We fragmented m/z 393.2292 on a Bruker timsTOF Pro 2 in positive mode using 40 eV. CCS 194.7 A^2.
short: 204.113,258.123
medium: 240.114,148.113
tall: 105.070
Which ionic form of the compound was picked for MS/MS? [M+H]+. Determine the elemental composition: C23H28N4O2. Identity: N-(1,5-dimethyl-3-oxo-2-phenyl-2,3-dihydro-1H-pyrazol-4-yl)-3-{methyl[(4-methylphenyl)methyl]amino}propanamide. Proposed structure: Cc1ccc(CN(C)CCC(=O)Nc2c(C)n(C)n(-c3ccccc3)c2=O)cc1.
